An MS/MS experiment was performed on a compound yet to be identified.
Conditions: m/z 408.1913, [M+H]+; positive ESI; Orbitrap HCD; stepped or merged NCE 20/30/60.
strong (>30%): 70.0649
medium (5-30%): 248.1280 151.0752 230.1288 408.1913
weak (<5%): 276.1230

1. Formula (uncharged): C23H25N3O4
2. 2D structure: COc1cc(CC(=O)N2CCCC2c2nc(-c3ccc(C)cc3)no2)cc(OC)c1
3. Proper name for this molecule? 2-(3,5-DIMETHOXYPHENYL)-1-{2-[3-(4-METHYLPHENYL)-1,2,4-OXADIAZOL-5-YL]PYRROLIDIN-1-YL}ETHAN-1-ONE
